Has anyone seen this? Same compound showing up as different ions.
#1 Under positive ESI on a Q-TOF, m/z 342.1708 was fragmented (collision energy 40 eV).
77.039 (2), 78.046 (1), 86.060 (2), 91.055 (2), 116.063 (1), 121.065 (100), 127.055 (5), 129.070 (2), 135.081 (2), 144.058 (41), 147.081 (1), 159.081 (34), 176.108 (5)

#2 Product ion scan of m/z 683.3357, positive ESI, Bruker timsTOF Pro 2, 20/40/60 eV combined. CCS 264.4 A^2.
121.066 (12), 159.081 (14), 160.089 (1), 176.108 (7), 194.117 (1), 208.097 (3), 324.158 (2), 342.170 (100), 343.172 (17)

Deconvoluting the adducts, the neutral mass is 341.1635 from 342.1708 as [M+H]+, 341.1642 from 683.3357 as [2M+H]+.
Question: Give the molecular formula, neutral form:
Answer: C20H23NO4
Question: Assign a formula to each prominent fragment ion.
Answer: from the [2M+H]+ precursor, 342.170 C20H24NO4+; 208.097 C11H14NO3+; 176.108 C11H14NO+; 159.081 C11H11O+; 121.066 C8H9O+
Question: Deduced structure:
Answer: COc1ccc(CC(=O)N2CC(O)CC2c2cccc(OC)c2)cc1
